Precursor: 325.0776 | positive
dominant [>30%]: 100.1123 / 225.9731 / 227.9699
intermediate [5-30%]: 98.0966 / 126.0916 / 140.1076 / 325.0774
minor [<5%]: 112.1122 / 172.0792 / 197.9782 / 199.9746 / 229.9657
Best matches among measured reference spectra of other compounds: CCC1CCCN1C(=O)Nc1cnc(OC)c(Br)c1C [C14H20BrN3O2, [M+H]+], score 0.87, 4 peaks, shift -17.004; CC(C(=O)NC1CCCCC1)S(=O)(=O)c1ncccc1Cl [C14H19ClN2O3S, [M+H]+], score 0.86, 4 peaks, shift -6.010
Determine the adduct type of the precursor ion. [M+H]+
Possible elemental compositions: C15H17ClN2O2S (+1.2 ppm), C9H12F3N6O2P (-2.5 ppm), C13H13FN4O3S (+3.3 ppm), C8H11F3N8OS (-7.8 ppm); 90 CHNOPSFCl formulas within 10 ppm
Chemical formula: C15H17ClN2O2S
Looking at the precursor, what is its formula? C15H18ClN2O2S+
Annotate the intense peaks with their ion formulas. 225.9731 C9H5ClNO2S+, 197.9782 C8H5ClNOS+, 172.0792 C8H14NOS+, 140.1076 C8H14NO+, 126.0916 C7H12NO+, 100.1123 C6H14N+, 98.0966 C6H12N+
Best-matching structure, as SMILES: CC1CCCN(C(=O)CSc2nc3cc(Cl)ccc3o2)C1
Instrument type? Bruker timsTOF Pro 2
CE: 20 eV
Collision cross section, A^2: 174.4
